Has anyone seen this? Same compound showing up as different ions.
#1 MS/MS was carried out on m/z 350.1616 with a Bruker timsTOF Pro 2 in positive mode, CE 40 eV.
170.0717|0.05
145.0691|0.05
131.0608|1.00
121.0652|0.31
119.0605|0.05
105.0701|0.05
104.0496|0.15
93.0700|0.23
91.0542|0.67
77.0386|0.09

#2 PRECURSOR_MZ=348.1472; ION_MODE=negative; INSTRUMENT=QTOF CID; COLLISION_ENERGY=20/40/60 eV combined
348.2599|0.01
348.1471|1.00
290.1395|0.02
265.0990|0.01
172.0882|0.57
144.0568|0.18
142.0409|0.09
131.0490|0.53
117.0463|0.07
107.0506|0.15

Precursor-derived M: 349.1543 from 350.1616 as [M+H]+; 349.1545 from 348.1472 as [M-H]-.
{"formula": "C19H19N5O2", "fragments": "from the [M-H]- precursor, 142.0409 C8H4N3-, 131.0490 C9H7O-, 107.0506 C7H7O-", "smiles": "c1cc(C)ccc1OCC(=O)Nc1ccccc1-c1nnnn1C1CC1"}
